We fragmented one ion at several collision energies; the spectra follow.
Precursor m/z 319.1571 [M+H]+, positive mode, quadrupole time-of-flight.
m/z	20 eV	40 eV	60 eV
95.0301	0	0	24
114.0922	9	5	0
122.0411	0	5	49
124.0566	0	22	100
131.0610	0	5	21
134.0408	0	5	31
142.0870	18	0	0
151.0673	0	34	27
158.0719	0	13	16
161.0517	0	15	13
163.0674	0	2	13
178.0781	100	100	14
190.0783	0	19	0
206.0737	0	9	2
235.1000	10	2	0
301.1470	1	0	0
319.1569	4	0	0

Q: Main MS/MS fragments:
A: 235.1000 C11H12FN4O+; 190.0783 C10H9FN3+; 178.0781 C9H9FN3+; 163.0674 C9H8FN2+; 161.0517 C9H6FN2+; 142.0870 C7H12NO2+; 95.0301 C6H4F+
Q: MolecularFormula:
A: C16H19FN4O2
Q: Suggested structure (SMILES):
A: c1cccc(F)c1-n1cc(NC(=O)CNC(=O)C(C)(C)C)cn1
